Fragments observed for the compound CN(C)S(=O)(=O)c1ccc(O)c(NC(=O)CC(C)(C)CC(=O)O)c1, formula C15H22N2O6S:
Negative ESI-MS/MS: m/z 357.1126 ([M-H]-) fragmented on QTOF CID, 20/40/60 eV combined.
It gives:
215.050 : 100
357.113 : 66
339.103 : 60
123.033 : 54
107.038 : 48
171.000 : 43
239.050 : 10
131.038 : 6
